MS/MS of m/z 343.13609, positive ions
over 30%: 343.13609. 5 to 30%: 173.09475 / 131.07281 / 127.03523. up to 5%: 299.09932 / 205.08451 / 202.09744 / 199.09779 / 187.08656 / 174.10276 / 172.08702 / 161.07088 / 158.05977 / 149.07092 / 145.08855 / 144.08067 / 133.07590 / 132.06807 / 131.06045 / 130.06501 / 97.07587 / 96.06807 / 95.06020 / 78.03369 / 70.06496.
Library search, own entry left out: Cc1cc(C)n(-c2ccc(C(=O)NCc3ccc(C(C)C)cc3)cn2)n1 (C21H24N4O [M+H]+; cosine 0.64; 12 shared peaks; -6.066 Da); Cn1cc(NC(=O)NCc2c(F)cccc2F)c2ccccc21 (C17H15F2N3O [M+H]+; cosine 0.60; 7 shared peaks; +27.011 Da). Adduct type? [M+H]+. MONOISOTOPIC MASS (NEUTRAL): 342.1292. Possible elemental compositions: C14H21F3O6 (-0.6 ppm), C18H16F2N4O (-1.2 ppm), C21H15FN4 (+2.2 ppm), C13H25ClFN2O3P (+3.7 ppm); 33 CHNOPSFCl formulas within 5 ppm. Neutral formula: C18H16F2N4O. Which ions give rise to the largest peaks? 202.09744 C11H12N3O+; 173.09475 C10H11N3+; 127.03523 C7H5F2+. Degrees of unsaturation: 12. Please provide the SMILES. Cc1cc(C)n(-c2ccc(C(=O)NCc3cc(F)cc(F)c3)cn2)n1. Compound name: N-[(3,5-DIFLUOROPHENYL)METHYL]-6-(3,5-DIMETHYL-1H-PYRAZOL-1-YL)PYRIDINE-3-CARBOXAMIDE. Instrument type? Orbitrap ID-X. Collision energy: NCE 20/60 merged.
